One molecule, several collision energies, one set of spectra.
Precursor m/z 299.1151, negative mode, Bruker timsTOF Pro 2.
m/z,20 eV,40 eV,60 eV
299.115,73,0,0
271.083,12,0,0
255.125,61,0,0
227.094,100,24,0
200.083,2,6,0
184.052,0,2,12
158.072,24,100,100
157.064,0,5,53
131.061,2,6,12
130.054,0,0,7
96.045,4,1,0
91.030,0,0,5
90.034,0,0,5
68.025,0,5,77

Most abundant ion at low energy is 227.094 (C12H11N4O-); at high energy it is 158.072 (C9H8N3-).
ADDUCT	[M-H]-
FRAGMENTS	271.083 C13H11N4O3-, 255.125 C14H15N4O-, 227.094 C12H11N4O-, 184.052 C10H6N3O-, 158.072 C9H8N3-, 68.025 C2H2N3-
FORMULA	C15H16N4O3
SMILES	Cc1cc(C(=O)NC2(C(=O)O)CCC2)ccc1-n1cncn1
